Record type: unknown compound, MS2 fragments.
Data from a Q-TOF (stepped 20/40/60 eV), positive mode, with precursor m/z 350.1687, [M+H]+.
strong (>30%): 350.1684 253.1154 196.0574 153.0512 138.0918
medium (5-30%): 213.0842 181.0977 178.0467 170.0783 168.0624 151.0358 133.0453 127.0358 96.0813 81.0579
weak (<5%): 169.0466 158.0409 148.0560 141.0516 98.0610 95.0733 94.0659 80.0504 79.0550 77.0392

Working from [M+H]+: M = 350.1687 - 1.0073 = 349.1614 Da.
Against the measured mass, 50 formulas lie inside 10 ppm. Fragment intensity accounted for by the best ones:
C18H21F2N3O2 +3.6 ppm, 95%
C8H19F4N9O2 +4.7 ppm, 78%
C12H23N5O7 +4.8 ppm, 78%
No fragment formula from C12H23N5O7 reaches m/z 133.0453, yet C18H21F2N3O2 explains it as C9H6F+.
Formula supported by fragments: C18H21F2N3O2, +3.6 ppm, RDBE 9.
Peak-by-peak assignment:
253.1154 C13H15F2N2O+, loss of C5H7NO
196.0574 C10H8F2NO+, loss of C8H14N2O
181.0977 C9H13N2O2+, loss of C9H9F2N
178.0467 C10H6F2N+, loss of C8H16N2O2
153.0512 C9H7F2+, loss of C9H15N3O2
138.0918 C8H12NO+, loss of C10H10F2N2O
96.0813 C6H10N+, loss of C12H12F2N2O2
Candidate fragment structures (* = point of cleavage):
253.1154 *C(CC)NC(=O)N1CCc2c(F)ccc(F)c2C1
196.0574 *C(=O)N1CCc2c(F)ccc(F)c2C1
181.0977 *C(=O)NC(CC)c1c(C)noc1C
153.0512 *CCc1c(F)ccc(F)c1C*
Pretty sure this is N-[1-(3,5-dimethyl-1,2-oxazol-4-yl)propyl]-5,8-difluoro-1,2,3,4-tetrahydroisoquinoline-2-carboxamide, C18H21F2N3O2, SMILES CCC(NC(=O)N1CCc2c(F)ccc(F)c2C1)c1c(C)noc1C.
